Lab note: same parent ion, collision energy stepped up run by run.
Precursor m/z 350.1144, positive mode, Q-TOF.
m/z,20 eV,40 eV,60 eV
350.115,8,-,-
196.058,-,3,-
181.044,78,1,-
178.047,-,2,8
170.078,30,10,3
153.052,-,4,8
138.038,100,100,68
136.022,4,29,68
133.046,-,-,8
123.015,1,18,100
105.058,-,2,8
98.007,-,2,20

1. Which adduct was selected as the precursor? [M+H]+
2. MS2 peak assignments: 181.044 C8H9N2OS+, 170.078 C9H10F2N+, 138.038 C7H8NS+
3. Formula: C17H17F2N3OS
4. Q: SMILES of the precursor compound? O=C(NC(c1nccs1)C1CC1)N1CCc2c(F)cc(F)cc2C1
